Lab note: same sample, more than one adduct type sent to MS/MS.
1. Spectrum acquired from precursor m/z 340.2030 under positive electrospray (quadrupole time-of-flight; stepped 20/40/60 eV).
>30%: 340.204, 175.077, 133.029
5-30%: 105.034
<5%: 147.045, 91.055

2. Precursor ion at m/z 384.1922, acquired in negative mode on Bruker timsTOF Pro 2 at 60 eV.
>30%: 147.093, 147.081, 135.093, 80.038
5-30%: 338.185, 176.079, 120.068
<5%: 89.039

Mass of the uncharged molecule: 339.1957 from 340.2030 as [M+H]+, 339.1940 from 384.1922 as [M+HCOO]-.
Question: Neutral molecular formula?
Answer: C20H25N3O2
Question: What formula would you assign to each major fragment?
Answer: from the [M+HCOO]- precursor, 338.185 C20H24N3O2-; 147.093 C9H11N2-; 147.081 C10H11O-; 135.093 C8H11N2-; 80.038 C4H4N2-
Question: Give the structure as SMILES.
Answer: CC1(C)COc2c(C(=O)N3CCC(Cc4ncc[nH]4)CC3)cccc21
